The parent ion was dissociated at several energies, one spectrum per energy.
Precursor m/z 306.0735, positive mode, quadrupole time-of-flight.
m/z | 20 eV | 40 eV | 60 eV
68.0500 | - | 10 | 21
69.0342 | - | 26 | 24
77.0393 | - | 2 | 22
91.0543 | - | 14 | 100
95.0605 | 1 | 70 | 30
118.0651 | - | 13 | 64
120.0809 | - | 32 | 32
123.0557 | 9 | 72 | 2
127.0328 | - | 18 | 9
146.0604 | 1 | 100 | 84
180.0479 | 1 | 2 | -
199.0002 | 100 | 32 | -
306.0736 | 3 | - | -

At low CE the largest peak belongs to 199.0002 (C7H7N2OS2+); by high CE, 91.0543 (C7H7+) is largest.
ADDUCT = [M+H]+
FRAGMENTS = 199.0002 C7H7N2OS2+; 146.0604 C9H8NO+; 127.0328 C5H7N2S+; 120.0809 C8H10N+; 118.0651 C8H8N+; 91.0543 C7H7+; 77.0393 C6H5+
FORMULA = C14H15N3OS2
SMILES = CN(C(=O)CSc1nnc(C2CC2)s1)c1ccccc1
